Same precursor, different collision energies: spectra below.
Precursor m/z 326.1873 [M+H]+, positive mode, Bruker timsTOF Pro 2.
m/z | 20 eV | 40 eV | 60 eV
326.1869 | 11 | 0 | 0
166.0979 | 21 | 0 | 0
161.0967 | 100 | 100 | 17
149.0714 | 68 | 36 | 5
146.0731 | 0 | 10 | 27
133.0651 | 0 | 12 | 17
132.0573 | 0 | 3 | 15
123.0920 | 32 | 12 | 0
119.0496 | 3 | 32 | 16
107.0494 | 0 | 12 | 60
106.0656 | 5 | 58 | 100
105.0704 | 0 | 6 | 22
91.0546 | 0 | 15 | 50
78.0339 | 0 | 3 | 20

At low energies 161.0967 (C11H13O+) dominates the spectrum; 106.0656 (C7H8N+) does so at high energies.
{"formula": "C19H23N3O2", "smiles": "CC1(C)CC(NC(=O)NCCc2ccccn2)c2ccccc2O1", "name": "3-(2,2-dimethyl-3,4-dihydro-2H-1-benzopyran-4-yl)-1-[2-(pyridin-2-yl)ethyl]urea"}
